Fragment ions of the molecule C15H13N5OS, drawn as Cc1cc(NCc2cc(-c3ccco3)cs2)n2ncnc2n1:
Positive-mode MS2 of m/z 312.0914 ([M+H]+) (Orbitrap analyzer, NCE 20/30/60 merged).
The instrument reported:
91.0539 13
119.0489 7
134.0183 3 C8H6S+
135.0261 16 C8H7S+
163.0211 100 C9H7OS+
312.0913 28 C15H14N5OS+
